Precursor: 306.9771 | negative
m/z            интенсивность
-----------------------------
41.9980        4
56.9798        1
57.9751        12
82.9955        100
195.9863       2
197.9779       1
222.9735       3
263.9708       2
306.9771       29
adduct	[M-H]-
neutral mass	307.9845
candidate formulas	C13H9ClN2OS2 (-0.3 ppm), C8HClF4N6O (+2.4 ppm), C10H7ClF2N2O3S (+3.2 ppm); 37 CHNOPSFCl formulas within 5 ppm
formula	C13H9ClN2OS2
smiles	Cc1cc(Cl)cc2sc(NC(=O)c3cccs3)nc12
instrument	Orbitrap ID-X
collision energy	45% (normalized)
